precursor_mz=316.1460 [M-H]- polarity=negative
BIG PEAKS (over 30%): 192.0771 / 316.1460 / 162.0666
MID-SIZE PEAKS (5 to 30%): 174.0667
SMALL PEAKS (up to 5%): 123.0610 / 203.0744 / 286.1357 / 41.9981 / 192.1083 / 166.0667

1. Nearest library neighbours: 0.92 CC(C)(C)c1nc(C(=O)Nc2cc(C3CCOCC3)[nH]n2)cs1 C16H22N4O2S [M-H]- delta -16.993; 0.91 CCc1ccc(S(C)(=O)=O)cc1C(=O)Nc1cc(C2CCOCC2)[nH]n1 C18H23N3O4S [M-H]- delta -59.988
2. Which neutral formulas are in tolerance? C20H19N3O (+1.5 ppm), C12H20F5N3O (+2.0 ppm), C17H20FN3O2 (-2.1 ppm), C10H17F2N9O (+2.7 ppm), C10H20FN9S (-4.3 ppm); 15 CHNOPSFCl formulas within 5 ppm
3. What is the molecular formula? C17H20FN3O2
4. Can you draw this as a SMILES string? Cc1cc(C(=O)Nc2cc(C3CCOCC3)[nH]n2)cc(C)c1F
5. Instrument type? Orbitrap ID-X
6. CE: NCE 45
